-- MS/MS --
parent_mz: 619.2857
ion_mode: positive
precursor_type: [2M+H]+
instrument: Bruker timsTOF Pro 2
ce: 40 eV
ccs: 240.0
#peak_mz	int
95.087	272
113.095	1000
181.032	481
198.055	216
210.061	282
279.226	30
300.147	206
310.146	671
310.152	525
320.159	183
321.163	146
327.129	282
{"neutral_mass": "309.1399", "formula": "C16H23NO3S", "smiles": "CC(NS(=O)(=O)c1ccc2c(c1)CCC2)C1CCCOC1"}
